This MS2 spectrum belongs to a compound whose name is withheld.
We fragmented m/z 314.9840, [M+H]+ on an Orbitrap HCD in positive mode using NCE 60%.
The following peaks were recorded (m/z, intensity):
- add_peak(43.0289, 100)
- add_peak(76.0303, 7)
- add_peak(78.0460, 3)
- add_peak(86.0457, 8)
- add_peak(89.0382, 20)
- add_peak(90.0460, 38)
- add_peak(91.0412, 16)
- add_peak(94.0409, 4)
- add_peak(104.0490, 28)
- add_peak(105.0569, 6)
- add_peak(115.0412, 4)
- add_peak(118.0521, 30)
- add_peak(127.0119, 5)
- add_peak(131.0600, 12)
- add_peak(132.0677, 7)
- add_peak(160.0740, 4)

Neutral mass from [M+H]+: 314.9840 - 1.0073 = 313.9767 Da.
Elemental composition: C8H7IN6, -3.1 ppm, RDBE 8.
Explaining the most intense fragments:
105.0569 C7H7N+, loss of CHIN5
104.0490 C7H6N+, loss of CH2IN5
89.0382 C7H5+, loss of CH3IN6
86.0457 CH4N5+, loss of C7H4IN
78.0460 C6H6+, loss of C2H2IN6
76.0303 C6H4+, loss of C2H4IN6
It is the C8H7IN6 compound drawn as Nc1nnnn1N=Cc1cccc(I)c1.
